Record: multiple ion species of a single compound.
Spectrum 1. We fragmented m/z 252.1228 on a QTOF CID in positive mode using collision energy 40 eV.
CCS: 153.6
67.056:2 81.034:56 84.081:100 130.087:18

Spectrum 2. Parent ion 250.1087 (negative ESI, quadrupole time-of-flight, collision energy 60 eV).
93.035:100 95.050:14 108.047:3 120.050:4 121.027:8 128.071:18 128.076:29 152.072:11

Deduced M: 251.1155 from 252.1228 as [M+H]+; 251.1160 from 250.1087 as [M-H]-.
Q: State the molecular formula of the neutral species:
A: C13H17NO4
Q: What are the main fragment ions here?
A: from the [M-H]- precursor, 152.072 C8H10NO2-, 128.071 C6H10NO2-, 95.050 C6H7O-, 93.035 C6H5O-
Q: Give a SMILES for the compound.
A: C1CCC(C(=O)O)N(C(=O)CCc2ccco2)C1
